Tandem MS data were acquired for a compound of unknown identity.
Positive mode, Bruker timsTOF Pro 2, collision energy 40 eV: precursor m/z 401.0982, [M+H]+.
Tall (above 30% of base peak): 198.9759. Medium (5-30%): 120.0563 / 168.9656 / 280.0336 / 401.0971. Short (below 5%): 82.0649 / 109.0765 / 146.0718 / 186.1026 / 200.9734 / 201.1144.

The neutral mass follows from [M+H]+ as 401.0982 - 1.0073 = 400.0909 Da.
Allowing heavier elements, C19H21BrN4O fits at +2.6 ppm (RDBE 11).
Fragment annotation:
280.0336 C13H15BrNO+, loss of C6H7N3
198.9759 C8H8BrO+, loss of C11H14N4
168.9656 C7H6Br+, loss of C12H16N4O
120.0563 C6H6N3+, loss of C13H16BrNO
Match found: C19H21BrN4O / COc1ccc(Br)c(CN2CCC(c3nnc4ccccn34)CC2)c1
